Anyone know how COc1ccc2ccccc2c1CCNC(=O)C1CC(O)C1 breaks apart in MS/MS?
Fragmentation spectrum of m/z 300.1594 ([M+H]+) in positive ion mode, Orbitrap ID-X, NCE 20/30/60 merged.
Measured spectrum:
idx | Mass | rel. int. [%] | Annotation
1 | 300.1596 | 21 | C18H22NO3+
2 | 282.1493 | 10 | C18H20NO2+
3 | 202.1227 | 11 | C13H16NO+
4 | 185.0961 | 100 | C13H13O+
5 | 170.0726 | 25 | C12H10O+
6 | 169.0647 | 5 | C12H9O+
7 | 155.0854 | 17 | C12H11+
8 | 154.0776 | 11 | C12H10+
9 | 153.0698 | 19 | C12H9+
10 | 129.0698 | 4 | C10H9+
11 | 115.0542 | 3 | C9H7+
12 | 99.0439 | 3 | C5H7O2+
13 | 71.0490 | 3 | C4H7O+
14 | 53.0386 | 2 | C4H5+
15 | 43.0179 | 4 | C2H3O+
